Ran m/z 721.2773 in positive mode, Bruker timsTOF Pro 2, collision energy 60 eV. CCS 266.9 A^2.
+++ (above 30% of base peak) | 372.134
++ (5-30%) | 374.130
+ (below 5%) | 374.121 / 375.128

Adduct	[2M+Na]+
Formula	C15H22F3N3OS
